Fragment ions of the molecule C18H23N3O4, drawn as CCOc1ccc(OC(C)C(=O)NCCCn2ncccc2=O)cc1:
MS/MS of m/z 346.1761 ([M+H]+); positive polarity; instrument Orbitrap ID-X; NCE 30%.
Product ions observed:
84.0807 <2>(C5H10N+) 97.0396 <2>(C4H5N2O+) 112.0756 <25>(C6H10NO+) 113.0835 <24>(C6H11NO+) 136.0632 <5>(C7H8N2O+) 137.0709 <100>(C7H9N2O+) 154.0975 <7>(C7H12N3O+) 165.0911 <23>(C10H13O2+) 180.1134 <10>(C9H14N3O+) 208.1083 <4>(C10H14N3O2+) 209.1163 <13> 250.1441 <53>(C14H20NO3+) 346.1758 <3>(C18H24N3O4+)
